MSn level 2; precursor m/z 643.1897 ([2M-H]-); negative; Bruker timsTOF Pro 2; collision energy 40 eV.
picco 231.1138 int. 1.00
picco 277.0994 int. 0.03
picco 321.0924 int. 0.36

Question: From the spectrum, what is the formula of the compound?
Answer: C15H18N2O4S
Question: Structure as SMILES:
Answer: CC(=O)NCc1ccc(C(=O)NC2(C(=O)O)CCSC2)cc1
